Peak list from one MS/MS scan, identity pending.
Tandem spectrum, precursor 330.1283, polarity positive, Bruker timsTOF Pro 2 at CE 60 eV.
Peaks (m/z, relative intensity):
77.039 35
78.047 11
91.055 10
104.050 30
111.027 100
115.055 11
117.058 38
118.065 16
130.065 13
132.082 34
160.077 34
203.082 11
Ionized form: [M+H]+
State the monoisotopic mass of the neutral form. 329.1198
Which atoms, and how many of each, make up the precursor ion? C17H20N3O2S+
Main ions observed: 117.058 C8H7N+; 111.027 C6H7S+; 77.039 C6H5+
Composition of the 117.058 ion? C8H7N+
What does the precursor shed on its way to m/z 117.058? C9H13N2O2S
Which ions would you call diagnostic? 77.039 = phenyl
Which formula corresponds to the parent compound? C17H19N3O2S
Rings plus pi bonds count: 10
Notes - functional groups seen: lactam; urea; benzene ring; thiophene
Which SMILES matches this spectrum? Cc1ccc(CNC(=O)NC2CC(=O)N(c3ccccc3)C2)s1
